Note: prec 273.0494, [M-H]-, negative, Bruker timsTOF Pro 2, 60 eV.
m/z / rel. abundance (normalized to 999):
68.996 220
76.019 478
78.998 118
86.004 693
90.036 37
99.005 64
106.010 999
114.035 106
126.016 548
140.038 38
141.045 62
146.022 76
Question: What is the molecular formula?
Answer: C11H9F3N2O3
Question: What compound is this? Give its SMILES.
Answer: O=C(NC1(C(=O)O)CC1)c1ccc(C(F)(F)F)cn1
